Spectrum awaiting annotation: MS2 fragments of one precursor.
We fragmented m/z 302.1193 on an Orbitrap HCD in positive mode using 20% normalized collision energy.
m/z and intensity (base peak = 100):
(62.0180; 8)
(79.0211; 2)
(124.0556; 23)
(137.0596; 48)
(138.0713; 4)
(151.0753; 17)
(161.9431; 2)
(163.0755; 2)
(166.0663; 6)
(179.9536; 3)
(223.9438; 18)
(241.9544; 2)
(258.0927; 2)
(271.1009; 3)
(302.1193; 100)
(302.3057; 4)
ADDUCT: [M+H]+
FORMULA: C17H16FNO3
GROUPS: lactam, methoxy, benzene ring, aryl fluoride
SMILES: COc1cccc2c1OC(C)C(=O)N(c1ccccc1F)C2
